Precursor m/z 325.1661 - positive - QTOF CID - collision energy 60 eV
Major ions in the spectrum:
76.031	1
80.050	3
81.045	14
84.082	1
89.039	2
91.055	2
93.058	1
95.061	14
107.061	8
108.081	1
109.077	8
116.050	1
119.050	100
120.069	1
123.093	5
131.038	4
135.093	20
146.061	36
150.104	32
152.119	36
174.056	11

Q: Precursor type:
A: [M+H]+
Q: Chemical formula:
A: C18H20N4O2
Q: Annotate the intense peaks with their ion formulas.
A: 174.056 C10H8NO2+, 152.119 C8H14N3+, 150.104 C8H12N3+, 146.061 C9H8NO+, 135.093 C8H11N2+, 109.077 C6H9N2+, 95.061 C5H7N2+, 81.045 C4H5N2+
Q: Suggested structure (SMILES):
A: COc1ccc2[nH]c(C(=O)N3CCC(c4ccn[nH]4)CC3)cc2c1
